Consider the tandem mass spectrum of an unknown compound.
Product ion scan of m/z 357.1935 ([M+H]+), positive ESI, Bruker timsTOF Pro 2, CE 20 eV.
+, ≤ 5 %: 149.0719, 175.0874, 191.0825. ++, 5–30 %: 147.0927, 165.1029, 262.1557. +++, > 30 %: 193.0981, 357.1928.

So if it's [M+H]+, the molecule itself is 357.1935 - 1.0073 = 356.1862 Da.
48 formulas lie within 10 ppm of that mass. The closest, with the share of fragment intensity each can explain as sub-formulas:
C16H25FN4O4 +0.7 ppm, 100%
C17H29N2O4P -0.8 ppm, 100%
C12H24N10OS +2.0 ppm, 100%
C19H24N4O3 +3.9 ppm, 100%
C16H28N4O3S -5.6 ppm, 100%
Parsimony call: C19H24N4O3 (+3.9 ppm, RDBE 10) beats C16H25FN4O4, which covers the fragments equally but needs more heteroatom kinds.
Identify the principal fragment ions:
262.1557 C14H20N3O2+, loss of C5H5NO
193.0981 C10H13N2O2+, loss of C9H12N2O
191.0825 C10H11N2O2+, loss of C9H14N2O
165.1029 C9H13N2O+, loss of C10H12N2O2
147.0927 C9H11N2+, loss of C10H14N2O3
Interpreted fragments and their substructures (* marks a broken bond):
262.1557 *C1CCN(C(=O)c2cn(C)nc2C2CCOCC2)C1
193.0981 *C(=O)c1cn(C)nc1C1CCOCC1
191.0825 *C(=O)N1CCC(Oc2ccccn2)C1
165.1029 *c1cn(C)nc1C1CCOCC1
Verdict: Cn1cc(C(=O)N2CCC(Oc3ccccn3)C2)c(C2CCOCC2)n1 (formula C19H24N4O3).
The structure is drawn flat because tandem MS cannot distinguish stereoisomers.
